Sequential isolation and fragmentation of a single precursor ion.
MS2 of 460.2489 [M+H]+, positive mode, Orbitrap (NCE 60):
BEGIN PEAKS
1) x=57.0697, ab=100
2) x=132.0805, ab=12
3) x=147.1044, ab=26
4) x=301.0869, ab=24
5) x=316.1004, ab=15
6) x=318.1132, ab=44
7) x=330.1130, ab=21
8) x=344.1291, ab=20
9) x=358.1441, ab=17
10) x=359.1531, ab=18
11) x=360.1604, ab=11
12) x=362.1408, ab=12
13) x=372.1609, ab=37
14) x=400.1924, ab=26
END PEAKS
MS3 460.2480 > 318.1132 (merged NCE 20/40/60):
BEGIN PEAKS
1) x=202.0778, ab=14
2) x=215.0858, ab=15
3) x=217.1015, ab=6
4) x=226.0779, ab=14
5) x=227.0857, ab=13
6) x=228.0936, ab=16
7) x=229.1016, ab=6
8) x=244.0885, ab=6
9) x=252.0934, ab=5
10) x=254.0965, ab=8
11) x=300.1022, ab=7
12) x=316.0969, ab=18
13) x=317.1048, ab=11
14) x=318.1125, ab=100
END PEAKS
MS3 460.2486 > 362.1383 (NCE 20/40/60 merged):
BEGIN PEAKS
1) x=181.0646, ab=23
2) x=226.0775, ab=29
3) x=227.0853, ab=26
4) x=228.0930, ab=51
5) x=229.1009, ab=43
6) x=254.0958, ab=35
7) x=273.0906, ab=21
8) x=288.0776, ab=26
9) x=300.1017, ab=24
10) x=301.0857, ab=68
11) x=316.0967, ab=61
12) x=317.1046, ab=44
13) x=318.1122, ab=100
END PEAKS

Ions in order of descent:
C29H34NO4+ -(C9H18O)-> C20H16NO3+
C29H34NO4+ -(C7H14)-> C22H20NO4+
Formula: C29H33NO4
Class: Terphenyls
Smiles: c1cc(N2CCCC2)c(C(C)(C)C)cc1-c1cc(-c2ccc(C(=O)O)cc2)ccc1OCCO
Name: Trifarotene
